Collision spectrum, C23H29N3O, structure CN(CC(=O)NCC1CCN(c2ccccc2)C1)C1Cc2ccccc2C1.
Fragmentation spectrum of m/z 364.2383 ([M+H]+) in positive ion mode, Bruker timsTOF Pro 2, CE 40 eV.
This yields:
mz,intensity
91.055,3
115.055,11
117.071,100
158.097,5
160.113,92
177.140,14
248.176,4
CCS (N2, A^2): 190.0
